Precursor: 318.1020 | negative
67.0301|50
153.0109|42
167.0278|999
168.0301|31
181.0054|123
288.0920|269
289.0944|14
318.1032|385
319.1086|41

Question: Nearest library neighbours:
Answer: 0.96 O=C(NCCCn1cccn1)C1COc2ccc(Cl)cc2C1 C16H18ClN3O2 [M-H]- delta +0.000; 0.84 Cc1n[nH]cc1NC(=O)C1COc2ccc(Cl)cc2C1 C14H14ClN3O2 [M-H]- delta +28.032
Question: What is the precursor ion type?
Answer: [M-H]-
Question: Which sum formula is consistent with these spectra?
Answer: C16H18ClN3O2
Question: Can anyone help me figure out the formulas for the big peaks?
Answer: 288.0920 C15H15ClN3O-, 181.0054 C9H6ClO2-, 167.0278 C9H8ClO-
Question: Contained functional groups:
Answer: amide; benzene ring; imidazole; aryl chloride
Question: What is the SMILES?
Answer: O=C(NCCCn1ccnc1)C1COc2ccc(Cl)cc2C1
Question: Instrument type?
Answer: Bruker timsTOF Pro 2
Question: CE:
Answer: stepped 20/40/60 eV
Question: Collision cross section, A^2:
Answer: 178.9
